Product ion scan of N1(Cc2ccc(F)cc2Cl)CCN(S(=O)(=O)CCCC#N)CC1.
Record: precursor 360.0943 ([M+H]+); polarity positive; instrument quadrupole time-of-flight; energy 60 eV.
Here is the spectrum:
143.007=100 / 116.991=4 / 108.038=6 "C7H5F+" / 107.030=10 "C7H4F+"
